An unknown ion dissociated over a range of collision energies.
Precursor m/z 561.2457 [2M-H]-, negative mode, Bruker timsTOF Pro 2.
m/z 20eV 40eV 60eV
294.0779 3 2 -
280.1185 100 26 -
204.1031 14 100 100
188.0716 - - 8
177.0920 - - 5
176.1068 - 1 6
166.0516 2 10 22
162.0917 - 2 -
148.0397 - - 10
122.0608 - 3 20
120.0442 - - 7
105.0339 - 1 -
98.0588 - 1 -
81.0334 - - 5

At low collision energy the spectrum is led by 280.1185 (C14H18NO5-); at high energy, 204.1031 (C12H14NO2-) takes over.
1. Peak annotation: 280.1185 C14H18NO5-, 204.1031 C12H14NO2-, 166.0516 C8H8NO3-, 122.0608 C7H8NO-
2. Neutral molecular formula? C14H19NO5
3. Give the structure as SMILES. O=C(O)C1c2ccoc2CCN1C(=O)CC(C)(C)OC
4. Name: 5-(3-methoxy-3-methylbutanoyl)-4H,5H,6H,7H-furo[3,2-c]pyridine-4-carboxylic acid
